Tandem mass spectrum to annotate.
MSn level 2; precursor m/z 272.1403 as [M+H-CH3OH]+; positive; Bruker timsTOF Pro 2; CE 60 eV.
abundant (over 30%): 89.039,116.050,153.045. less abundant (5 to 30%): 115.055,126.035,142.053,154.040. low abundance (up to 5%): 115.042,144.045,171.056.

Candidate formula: C16H21N3O3
Suggested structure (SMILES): COc1cc(CN2CCOC(c3nnc(C)o3)C2)ccc1C
